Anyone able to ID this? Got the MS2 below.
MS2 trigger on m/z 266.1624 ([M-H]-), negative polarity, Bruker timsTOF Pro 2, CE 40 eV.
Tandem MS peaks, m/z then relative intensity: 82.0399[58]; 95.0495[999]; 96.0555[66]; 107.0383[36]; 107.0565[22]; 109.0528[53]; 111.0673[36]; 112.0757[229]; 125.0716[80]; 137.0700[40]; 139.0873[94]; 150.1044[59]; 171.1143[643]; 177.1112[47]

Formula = C12H21N5O2
Smiles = CNC(=O)C1(COC)CCCN1Cc1nc(C)n[nH]1
